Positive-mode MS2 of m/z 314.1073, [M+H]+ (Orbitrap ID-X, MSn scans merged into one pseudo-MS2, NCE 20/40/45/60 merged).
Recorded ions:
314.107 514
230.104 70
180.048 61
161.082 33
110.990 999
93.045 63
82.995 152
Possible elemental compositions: C9H14F3N5O4 (+0.8 ppm), C15H15N5OS (+0.9 ppm), C20H12FN3 (-4.8 ppm); 22 CHNOPSFCl formulas within 5 ppm. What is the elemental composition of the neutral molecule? C15H15N5OS. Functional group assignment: amide, pyridine, piperazine, thiophene. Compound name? 1-(THIOPHENE-2-CARBONYL)-4-{[1,2,4]TRIAZOLO[4,3-A]PYRIDIN-3-YL}PIPERAZINE. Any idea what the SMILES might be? O=C(c1cccs1)N1CCN(c2nnc3ccccn23)CC1.
